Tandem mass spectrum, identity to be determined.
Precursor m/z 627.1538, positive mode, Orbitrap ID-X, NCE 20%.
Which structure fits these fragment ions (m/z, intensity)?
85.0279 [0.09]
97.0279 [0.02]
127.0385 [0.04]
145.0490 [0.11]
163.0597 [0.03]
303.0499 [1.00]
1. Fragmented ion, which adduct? [M+H]+
2. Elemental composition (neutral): C27H30O17
3. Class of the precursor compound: Phenylpropanoids and polyketides / Flavonoids
4. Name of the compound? Quercetin 3-gentiobioside
5. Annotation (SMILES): O=c1c(OC2OC(COC3OC(CO)C(O)C(O)C3O)C(O)C(O)C2O)c(-c2ccc(O)c(O)c2)oc2cc(O)cc(O)c12
6. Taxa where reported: Vicia faba, Vachellia tortilis, Arnica viscosa, Arnica venosa and others
